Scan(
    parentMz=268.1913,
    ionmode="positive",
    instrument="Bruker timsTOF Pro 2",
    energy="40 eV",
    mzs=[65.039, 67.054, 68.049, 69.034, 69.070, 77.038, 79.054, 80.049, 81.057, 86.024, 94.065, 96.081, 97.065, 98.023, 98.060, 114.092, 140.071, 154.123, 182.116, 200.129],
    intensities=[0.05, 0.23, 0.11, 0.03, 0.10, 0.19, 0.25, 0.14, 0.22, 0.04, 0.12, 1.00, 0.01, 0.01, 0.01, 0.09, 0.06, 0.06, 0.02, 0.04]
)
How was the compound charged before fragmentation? [M+H]+. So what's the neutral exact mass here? 267.1834. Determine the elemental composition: C15H25NO3. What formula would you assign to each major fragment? 96.081 C6H10N+, 79.054 C6H7+, 67.054 C5H7+. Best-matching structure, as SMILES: C1CCCC1OC(CC)C(=O)N1CC(O)(C2CC2)C1.
